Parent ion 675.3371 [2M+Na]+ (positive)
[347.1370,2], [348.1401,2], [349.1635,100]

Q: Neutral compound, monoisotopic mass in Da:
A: 326.1743
Q: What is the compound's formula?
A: C18H22N4O2
Q: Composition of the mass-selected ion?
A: C36H44N8NaO4+
Q: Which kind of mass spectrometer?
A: Bruker timsTOF Pro 2
Q: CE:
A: 40 eV
Q: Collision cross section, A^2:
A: 257.5
